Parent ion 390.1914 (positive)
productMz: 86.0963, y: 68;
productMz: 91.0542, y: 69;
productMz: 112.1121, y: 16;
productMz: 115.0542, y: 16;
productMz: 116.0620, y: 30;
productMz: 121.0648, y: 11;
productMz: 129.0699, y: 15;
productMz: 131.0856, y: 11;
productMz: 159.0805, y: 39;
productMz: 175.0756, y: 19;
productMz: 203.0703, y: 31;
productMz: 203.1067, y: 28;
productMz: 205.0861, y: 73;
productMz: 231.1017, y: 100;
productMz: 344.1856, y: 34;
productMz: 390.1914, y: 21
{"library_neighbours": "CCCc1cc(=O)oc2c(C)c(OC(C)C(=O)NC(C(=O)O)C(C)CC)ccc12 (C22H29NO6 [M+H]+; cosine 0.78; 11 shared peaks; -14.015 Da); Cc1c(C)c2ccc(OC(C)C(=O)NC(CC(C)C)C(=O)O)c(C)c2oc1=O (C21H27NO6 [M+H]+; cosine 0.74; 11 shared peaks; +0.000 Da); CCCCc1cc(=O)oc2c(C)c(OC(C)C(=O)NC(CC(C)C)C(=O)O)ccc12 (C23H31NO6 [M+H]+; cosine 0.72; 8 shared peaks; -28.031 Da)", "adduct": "[M+H]+", "formula": "C21H27NO6", "fragments": "231.1017 C14H15O3+, 205.0861 C12H13O3+, 86.0963 C5H12N+", "rdbe": "9", "smiles": "CCc1cc(=O)oc2c(C)c(OC(C)C(=O)NC(CC(C)C)C(=O)O)ccc12", "name": "EiM07-16861", "instrument": "Orbitrap ID-X, MSn scans merged into one pseudo-MS2", "collision_energy": "stepped or merged NCE 20/30/40/60"}
